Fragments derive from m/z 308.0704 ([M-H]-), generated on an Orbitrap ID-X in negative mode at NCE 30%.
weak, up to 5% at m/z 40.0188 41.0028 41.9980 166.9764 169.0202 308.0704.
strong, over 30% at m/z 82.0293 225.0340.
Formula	C13H15N3O4S
Groups	amide; sulfonamide; benzene ring
Smiles	Cc1cc(C(=O)NCCc2ccc(S(N)(=O)=O)cc2)no1
